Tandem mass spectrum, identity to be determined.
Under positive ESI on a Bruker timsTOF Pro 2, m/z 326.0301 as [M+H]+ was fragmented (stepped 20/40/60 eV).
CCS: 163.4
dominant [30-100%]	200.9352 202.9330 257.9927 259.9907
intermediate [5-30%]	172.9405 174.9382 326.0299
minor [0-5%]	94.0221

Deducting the [M+H]+ adduct from the precursor gives 326.0301 - 1.0073 = 325.0228 Da.
The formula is C13H13BrFN3O (+0.7 ppm, RDBE 8).
Interpreting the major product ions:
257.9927 C10H10BrFNO+, loss of C3H4N2
200.9352 C7H3BrFO+, loss of C6H11N3
172.9405 C6H3BrF+, loss of C7H11N3O
94.0221 C6H3F+, loss of C7H11BrN3O
Pieces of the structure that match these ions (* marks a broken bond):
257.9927 *CCCNC(=O)c1ccc(F)cc1Br
200.9352 *C(=O)c1ccc(F)cc1Br
172.9405 *c1ccc(F)cc1Br
94.0221 *c1ccc(F)cc1*
Annotation: O=C(NCCCn1ccnc1)c1ccc(F)cc1Br, C13H13BrFN3O
A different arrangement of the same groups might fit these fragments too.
